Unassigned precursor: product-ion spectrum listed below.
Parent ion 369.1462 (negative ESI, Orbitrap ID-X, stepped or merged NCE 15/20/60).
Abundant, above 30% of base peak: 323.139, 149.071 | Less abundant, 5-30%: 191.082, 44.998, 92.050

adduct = [M+HCOO]-
neutral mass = 324.1474
precursor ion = C20H21N2O5-
fragments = 323.139 C19H19N2O3-; 191.082 C10H11N2O2-; 149.071 C8H9N2O-; 92.050 C6H6N-
neutral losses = CH2O2 (formic acid from the adduct) to 323.139
formula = C19H20N2O3
rdbe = 11
groups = amide, benzene ring
smiles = c12ccccc1CCOC2CC(=O)Nc1cccc(C(=O)NC)c1
